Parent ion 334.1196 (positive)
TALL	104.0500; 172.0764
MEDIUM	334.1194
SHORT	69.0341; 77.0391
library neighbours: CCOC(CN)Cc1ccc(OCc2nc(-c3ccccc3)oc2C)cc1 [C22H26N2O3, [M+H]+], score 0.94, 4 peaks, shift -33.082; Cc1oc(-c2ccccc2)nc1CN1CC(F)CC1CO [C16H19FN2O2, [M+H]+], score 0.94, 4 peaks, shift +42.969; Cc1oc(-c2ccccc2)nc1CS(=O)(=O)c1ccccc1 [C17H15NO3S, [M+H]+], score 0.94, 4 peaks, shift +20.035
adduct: [M+H]+
formula: C19H15N3O3
smiles: Cc1oc(-c2ccccc2)nc1Cn1c(-c2ccccc2)noc1=O
instrument: Bruker timsTOF Pro 2
collision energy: stepped 20/40/60 eV
ccs: 177.4
